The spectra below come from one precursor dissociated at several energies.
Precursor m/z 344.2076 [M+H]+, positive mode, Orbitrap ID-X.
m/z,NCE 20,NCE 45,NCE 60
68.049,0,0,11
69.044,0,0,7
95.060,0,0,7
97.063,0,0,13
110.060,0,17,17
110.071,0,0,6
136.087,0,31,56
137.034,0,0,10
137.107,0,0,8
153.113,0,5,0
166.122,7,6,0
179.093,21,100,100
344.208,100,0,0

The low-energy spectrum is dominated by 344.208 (C18H26N5O2+), the high-energy spectrum by 179.093 (C8H11N4O+).
Fragments	179.093 C8H11N4O+; 136.087 C7H10N3+; 110.060 C6H8NO+; 97.063 C4H7N3+; 68.049 C4H6N+
Formula	C18H25N5O2
Smiles	Cc1nc2n(n1)CC(NC(=O)Nc1cccc(OCC(C)C)c1)CC2
